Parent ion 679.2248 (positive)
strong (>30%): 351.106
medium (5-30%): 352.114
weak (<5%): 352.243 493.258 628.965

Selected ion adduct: [2M+Na]+
Based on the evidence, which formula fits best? C16H16N4O4
Instrument: Bruker timsTOF Pro 2
Energy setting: 20 eV
CCS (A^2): 217.9
